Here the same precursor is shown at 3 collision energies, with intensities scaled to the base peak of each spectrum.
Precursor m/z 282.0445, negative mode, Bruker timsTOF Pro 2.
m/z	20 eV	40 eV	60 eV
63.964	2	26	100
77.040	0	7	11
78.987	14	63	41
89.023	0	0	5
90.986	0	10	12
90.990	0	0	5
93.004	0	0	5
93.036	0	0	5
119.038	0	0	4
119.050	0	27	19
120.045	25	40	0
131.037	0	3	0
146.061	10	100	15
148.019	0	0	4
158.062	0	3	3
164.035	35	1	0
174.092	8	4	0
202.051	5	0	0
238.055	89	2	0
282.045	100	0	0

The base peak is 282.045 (C12H12NO5S-) when the collision energy is low and 63.964 (O2S-) when it is high.
ADDUCT	[M-H]-
FORMULA	C12H13NO5S
SMILES	O=C(O)c1cccc(C(=O)NC2CCS(=O)(=O)C2)c1
